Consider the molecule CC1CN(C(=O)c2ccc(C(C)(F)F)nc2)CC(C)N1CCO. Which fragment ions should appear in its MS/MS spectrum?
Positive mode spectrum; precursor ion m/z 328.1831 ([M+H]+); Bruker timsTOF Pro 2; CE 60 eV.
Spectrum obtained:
```
78.0343 / 0.16 <C5H4N+>
95.0294 / 0.08
102.0342 / 0.03 <C7H4N+>
115.0358 / 0.08
122.0406 / 0.22
142.0466 / 1.00 <C7H6F2N+>
170.0422 / 0.35 <C8H6F2NO+>
```
